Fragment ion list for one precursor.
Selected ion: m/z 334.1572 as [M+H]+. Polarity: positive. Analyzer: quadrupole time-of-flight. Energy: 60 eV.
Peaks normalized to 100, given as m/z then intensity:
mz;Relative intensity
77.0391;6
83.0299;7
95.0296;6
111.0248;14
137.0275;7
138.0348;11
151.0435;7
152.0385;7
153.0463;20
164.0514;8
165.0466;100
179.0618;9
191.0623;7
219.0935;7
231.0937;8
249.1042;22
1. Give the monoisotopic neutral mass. 333.1489
2. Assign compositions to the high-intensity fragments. 249.1042 C13H14FN2O2+; 231.0937 C13H12FN2O+; 191.0623 C10H8FN2O+; 179.0618 C9H8FN2O+; 165.0466 C8H6FN2O+; 164.0514 C9H7FNO+; 153.0463 C7H6FN2O+; 138.0348 C7H5FNO+
3. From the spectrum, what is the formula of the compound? C17H20FN3O3
4. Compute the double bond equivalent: 9
5. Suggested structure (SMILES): O=C(NC1CC1)C(O)C1CCN(c2nc3cc(F)ccc3o2)CC1
6. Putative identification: N-cyclopropyl-2-[1-(5-fluoro-1,3-benzoxazol-2-yl)piperidin-4-yl]-2-hydroxyacetamide
